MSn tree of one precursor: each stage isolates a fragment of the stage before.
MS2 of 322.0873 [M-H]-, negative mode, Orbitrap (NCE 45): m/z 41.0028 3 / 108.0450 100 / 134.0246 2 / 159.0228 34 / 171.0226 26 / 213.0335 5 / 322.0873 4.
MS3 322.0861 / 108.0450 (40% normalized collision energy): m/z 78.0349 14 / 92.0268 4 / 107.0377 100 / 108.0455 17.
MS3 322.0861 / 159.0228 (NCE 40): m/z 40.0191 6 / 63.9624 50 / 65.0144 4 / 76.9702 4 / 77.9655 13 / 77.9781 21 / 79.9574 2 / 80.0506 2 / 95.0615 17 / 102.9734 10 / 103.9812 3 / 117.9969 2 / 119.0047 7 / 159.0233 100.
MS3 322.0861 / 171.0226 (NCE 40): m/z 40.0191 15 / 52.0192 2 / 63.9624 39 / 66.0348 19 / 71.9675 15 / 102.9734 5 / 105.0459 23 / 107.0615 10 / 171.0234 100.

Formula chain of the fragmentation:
C14H16N3O4S-, minus C8H10N2O3S gives C6H6NO-
C14H16N3O4S-, minus C9H9NO2 gives C5H7N2O2S-
C14H16N3O4S-, minus C8H9NO2 gives C6H7N2O2S-
Q: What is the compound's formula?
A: C14H17N3O4S
Q: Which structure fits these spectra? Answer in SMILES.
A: N1C(C)=C(CCC(=O)Nc2ccc(O)cc2)C(C)=NS1(=O)=O
